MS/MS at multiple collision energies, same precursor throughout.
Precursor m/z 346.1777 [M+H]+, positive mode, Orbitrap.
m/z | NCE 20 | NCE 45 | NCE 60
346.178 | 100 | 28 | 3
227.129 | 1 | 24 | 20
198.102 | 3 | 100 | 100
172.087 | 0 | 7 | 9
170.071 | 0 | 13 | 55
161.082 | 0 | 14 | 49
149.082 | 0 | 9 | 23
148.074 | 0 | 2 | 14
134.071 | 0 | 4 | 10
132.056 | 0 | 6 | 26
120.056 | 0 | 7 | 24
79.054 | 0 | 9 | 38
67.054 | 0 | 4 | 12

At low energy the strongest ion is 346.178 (C19H20N7+), but at high energy 198.102 (C12H12N3+) outgrows it.
Q: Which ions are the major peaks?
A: 227.129 C13H15N4+, 198.102 C12H12N3+, 170.071 C10H8N3+, 161.082 C8H9N4+, 149.082 C7H9N4+, 148.074 C7H8N4+, 134.071 C7H8N3+, 132.056 C7H6N3+
Q: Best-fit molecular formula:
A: C19H19N7
Q: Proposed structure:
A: Cn1c(N2CCC3CN(c4ccc(C#N)cn4)CC32)nc2cccnc21
